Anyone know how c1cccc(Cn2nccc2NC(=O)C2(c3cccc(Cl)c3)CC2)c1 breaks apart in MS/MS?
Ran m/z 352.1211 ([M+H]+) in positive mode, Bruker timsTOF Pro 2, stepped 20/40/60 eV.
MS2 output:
91.055 (100), 115.055 (8), 116.062 (9), 151.031 (13), 179.026 (4), 334.111 (3), 352.122 (45)
